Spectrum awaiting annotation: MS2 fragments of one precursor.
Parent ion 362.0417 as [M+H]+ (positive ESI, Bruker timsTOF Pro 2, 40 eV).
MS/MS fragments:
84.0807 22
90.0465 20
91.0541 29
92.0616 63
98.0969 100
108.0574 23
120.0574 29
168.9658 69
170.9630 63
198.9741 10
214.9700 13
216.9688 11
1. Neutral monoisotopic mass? 361.0347
2. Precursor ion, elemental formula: C14H21BrNO3S+
3. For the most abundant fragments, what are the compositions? 168.9658 C7H6Br+, 98.0969 C6H12N+, 92.0616 C7H8+
4. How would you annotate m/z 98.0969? C6H12N+
5. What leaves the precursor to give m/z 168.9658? C7H15NO3S
6. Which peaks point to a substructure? 84.0807 = tetrahydropyridinium (piperidine type)
7. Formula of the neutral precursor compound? C14H20BrNO3S
8. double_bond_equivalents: 5
9. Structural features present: methoxy; sulfonamide; benzene ring; piperidine; aryl bromide
10. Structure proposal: c1(C)cc(OC)c(S(=O)(=O)N2CCC(C)CC2)cc1Br
